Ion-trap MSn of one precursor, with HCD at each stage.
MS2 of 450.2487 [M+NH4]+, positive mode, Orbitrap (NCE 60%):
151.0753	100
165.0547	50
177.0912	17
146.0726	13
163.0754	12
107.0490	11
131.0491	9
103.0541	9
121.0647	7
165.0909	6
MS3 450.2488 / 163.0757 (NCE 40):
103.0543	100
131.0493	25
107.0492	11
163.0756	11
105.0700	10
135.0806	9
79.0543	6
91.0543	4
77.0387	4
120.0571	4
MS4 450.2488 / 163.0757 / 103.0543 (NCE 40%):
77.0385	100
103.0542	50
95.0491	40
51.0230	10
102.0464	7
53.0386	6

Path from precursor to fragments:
C24H36NO7+, minus C14H25NO5 gives C10H11O2+, minus C2H4O2 gives C8H7+
Which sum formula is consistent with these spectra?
C24H32O7
Q: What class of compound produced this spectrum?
Lignans, neolignans and related compounds / Dibenzylbutane lignans
Compound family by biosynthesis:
Shikimates and Phenylpropanoids; Lignans
Q: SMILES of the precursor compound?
COCC(Cc1ccc(OC)c(OC)c1)C(COC)Cc1cc(OC)c2c(c1)OCO2
What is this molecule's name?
Niranthin
